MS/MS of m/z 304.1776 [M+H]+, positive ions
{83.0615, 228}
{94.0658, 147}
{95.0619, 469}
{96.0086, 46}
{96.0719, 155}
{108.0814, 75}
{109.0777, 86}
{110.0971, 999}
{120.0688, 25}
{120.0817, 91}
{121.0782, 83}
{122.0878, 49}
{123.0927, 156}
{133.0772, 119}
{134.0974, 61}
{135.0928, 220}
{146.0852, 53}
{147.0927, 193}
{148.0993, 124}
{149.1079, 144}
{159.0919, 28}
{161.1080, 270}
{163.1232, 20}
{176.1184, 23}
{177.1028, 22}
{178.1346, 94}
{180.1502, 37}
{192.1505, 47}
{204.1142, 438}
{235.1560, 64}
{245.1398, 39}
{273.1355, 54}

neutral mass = 303.1695
formula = C15H21N5O2
fragments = 204.1142 C11H14N3O+; 110.0971 C7H12N+; 95.0619 C5H7N2+
smiles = C(NC(=O)c1ccon1)C1CCCN(C)C1c1cncn1C
instrument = Bruker timsTOF Pro 2
collision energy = 40 eV
ccs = 171.9
